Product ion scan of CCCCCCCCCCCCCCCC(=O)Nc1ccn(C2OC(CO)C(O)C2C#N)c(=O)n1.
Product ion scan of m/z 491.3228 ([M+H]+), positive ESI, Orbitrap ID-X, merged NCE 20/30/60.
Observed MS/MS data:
350.280 230
112.050 999
95.024 34
